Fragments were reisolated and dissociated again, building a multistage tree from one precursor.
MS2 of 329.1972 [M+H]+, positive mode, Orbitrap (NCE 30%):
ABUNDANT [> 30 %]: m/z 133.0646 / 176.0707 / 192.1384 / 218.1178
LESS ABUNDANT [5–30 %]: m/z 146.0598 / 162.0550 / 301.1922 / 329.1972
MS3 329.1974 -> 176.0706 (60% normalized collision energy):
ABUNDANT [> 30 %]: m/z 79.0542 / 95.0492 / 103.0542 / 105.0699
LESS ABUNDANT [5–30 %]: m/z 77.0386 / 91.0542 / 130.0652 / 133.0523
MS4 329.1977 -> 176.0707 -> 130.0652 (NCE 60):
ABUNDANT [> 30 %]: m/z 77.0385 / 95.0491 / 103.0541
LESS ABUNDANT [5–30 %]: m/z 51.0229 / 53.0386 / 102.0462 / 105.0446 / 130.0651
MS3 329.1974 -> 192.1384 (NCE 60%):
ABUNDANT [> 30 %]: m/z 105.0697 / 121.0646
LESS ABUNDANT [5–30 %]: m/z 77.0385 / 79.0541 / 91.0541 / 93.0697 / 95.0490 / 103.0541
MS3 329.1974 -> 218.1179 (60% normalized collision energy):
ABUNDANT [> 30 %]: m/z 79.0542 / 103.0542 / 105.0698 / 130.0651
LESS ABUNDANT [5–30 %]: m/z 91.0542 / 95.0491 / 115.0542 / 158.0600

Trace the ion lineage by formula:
C18H25N4O2+ -(C8H15N3)-> C10H10NO2+ -(CH2O2)-> C9H8N+
C18H25N4O2+ -(C6H7N3O)-> C12H18NO+
C18H25N4O2+ -(C5H9N3)-> C13H16NO2+
formula	C18H24N4O2
smiles	CCCOc1ccc2c(c1)CCN(C(=O)Cc1cn(CC)nn1)C2
